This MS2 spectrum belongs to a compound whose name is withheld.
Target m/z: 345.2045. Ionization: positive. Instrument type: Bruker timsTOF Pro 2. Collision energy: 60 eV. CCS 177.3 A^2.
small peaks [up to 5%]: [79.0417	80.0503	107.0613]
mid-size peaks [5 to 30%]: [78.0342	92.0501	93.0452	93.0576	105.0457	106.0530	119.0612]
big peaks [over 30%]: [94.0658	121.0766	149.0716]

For [M+H]+ the neutral molecule weighs 345.2045 - 1.0073 = 344.1972.
Searched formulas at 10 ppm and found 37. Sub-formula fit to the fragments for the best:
C14H25FN6O3 0.0 ppm, 100%
C17H24N6O2 +3.3 ppm, 100%
C12H25ClN10 +5.8 ppm, 100%
C12H22F2N10 -7.2 ppm, 100%
Tie-break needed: C17H24N6O2 = C12H25ClN10 on fragment coverage. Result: C17H24N6O2 (+3.3 ppm, RDBE 9).
Fragment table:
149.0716 C8H9N2O+, loss of C9H16N4O
121.0766 C7H9N2+, loss of C10H16N4O2
94.0658 C6H8N+, loss of C11H17N5O2
92.0501 C6H6N+, loss of C11H19N5O2
78.0342 C5H4N+, loss of C12H21N5O2
Annotation: CN(C)c1ccncc1C(=O)NCC1CC(c2nncn2C)CC1O, C17H24N6O2
